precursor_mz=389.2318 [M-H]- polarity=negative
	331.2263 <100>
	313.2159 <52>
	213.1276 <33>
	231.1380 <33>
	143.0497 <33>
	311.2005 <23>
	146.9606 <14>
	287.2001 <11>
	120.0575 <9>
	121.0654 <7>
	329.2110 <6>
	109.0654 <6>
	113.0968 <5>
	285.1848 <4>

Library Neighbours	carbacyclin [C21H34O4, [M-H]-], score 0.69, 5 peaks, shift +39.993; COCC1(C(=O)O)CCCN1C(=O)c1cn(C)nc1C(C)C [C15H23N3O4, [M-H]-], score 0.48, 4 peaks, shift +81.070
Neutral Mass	390.2406
Formula	C23H34O5
Class	Benzene and substituted derivatives / Phenoxyacetic acid derivatives
Smiles	C(CCC)CC(O)CCC1C(O)CC2Cc3c(cccc3OCC(=O)O)CC21
Name	Treprostinil
Instrument	Orbitrap ID-X
Collision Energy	NCE 60%
